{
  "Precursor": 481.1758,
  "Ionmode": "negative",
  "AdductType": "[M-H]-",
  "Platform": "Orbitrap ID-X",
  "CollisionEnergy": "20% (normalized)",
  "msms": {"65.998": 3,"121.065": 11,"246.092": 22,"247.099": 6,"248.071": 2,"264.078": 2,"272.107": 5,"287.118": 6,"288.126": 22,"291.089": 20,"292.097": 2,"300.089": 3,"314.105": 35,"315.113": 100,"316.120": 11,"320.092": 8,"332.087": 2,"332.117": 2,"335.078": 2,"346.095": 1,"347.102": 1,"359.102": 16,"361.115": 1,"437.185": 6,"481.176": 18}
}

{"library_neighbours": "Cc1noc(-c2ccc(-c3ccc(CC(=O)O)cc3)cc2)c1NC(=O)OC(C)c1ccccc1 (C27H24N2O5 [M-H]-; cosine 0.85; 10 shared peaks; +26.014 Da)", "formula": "C29H26N2O5", "groups": "carboxylic acid; carbamate; benzene ring", "smiles": "C1(C(=O)O)(c2ccc(-c3ccc(-c4onc(C)c4NC(=O)OC(C)c4ccccc4)cc3)cc2)CC1"}
